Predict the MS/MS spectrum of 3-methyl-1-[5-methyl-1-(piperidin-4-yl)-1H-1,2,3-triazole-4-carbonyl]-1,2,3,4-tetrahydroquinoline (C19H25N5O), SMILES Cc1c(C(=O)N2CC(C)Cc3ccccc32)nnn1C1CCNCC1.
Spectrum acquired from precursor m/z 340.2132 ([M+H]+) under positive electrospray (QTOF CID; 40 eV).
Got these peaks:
     Mass        RA
   82.067        11
   84.082        25
  132.045         9
  133.053         8
  146.061        30
  160.113         7
  188.108       100
  229.134        28
Collision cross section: 191.2
